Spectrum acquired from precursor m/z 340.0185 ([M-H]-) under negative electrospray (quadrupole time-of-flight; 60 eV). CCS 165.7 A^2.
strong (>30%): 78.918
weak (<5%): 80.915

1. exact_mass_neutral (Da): 341.0263
2. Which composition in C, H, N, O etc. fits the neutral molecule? C14H16BrNO4
3. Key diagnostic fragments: 78.918 = bromide
4. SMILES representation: COc1ccc(Br)c(C(=O)N2CCCCC2C(=O)O)c1
5. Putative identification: (2R)-1-(2-bromo-5-methoxybenzoyl)piperidine-2-carboxylic acid
